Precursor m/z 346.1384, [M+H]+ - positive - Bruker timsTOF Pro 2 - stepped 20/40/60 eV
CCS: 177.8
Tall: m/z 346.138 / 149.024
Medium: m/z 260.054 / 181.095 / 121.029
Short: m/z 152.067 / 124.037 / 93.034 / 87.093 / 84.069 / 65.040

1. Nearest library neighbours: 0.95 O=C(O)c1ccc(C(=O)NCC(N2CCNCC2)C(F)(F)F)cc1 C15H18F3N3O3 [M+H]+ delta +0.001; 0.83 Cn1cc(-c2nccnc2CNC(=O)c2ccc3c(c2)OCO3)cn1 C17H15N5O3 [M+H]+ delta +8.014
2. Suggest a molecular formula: C15H18F3N3O3
3. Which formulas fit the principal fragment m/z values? 260.054 C11H9F3NO3+; 181.095 C7H12F3N2+; 152.067 C6H9F3N+; 149.024 C8H5O3+
4. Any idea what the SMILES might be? O=C(O)c1cccc(C(=O)NCC(N2CCNCC2)C(F)(F)F)c1
